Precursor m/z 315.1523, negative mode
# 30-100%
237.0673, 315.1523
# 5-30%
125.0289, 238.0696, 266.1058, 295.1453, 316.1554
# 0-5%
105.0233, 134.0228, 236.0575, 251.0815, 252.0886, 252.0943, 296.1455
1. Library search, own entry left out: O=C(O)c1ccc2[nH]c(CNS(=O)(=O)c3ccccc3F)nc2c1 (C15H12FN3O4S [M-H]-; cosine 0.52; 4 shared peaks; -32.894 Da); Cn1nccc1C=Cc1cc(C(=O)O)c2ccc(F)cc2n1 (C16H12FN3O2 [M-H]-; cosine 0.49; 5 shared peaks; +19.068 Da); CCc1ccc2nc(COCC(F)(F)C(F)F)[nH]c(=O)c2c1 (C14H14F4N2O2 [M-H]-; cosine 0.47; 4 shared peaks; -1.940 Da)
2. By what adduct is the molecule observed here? [M-H]-
3. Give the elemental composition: C18H21FN2O2
4. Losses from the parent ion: FH (hydrogen fluoride) to 295.1453
5. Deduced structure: CCCN(CC)c1ccc(C(=O)Nc2ccc(O)cc2F)cc1
6. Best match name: 4-[ethyl(propyl)amino]-N-(2-fluoro-4-hydroxyphenyl)benzamide
7. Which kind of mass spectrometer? Bruker timsTOF Pro 2
8. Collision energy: stepped 20/40/60 eV
9. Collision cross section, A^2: 182.6
